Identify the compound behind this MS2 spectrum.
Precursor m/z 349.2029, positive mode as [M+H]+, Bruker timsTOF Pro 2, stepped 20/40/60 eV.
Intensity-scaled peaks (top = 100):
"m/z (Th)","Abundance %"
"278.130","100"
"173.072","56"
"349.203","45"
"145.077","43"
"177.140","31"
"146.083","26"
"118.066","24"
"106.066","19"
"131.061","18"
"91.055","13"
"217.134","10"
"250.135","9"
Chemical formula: C21H24N4O. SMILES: Cc1nc2ccccc2n1CC(=O)Nc1ccccc1CN1CCCC1.
